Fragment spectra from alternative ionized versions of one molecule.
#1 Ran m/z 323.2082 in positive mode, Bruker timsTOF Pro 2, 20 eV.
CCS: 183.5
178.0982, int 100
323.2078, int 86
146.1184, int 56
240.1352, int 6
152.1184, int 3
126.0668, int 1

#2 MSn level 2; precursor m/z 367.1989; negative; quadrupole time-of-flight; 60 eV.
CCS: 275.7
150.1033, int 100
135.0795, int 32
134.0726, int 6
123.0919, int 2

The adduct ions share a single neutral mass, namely 322.2009 from 323.2082 as [M+H]+; 322.2007 from 367.1989 as [M+HCOO]-.
formula	C16H26N4O3
fragments	from the [M+HCOO]- precursor, 150.1033 C8H12N3-; 134.0726 C7H8N3-
smiles	CC(C)(C)c1ncc(NC(=O)NCC2(CCO)CCOC2)cn1
